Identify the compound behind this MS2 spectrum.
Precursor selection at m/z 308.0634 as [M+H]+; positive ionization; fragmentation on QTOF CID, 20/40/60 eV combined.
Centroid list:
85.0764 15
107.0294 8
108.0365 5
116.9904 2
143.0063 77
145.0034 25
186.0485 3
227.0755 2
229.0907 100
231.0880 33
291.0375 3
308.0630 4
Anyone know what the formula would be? C11H15ClFN3O2S. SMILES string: NS(=O)(=O)N1CCN(Cc2cc(F)ccc2Cl)CC1. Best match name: 4-[(2-chloro-5-fluorophenyl)methyl]piperazine-1-sulfonamide.
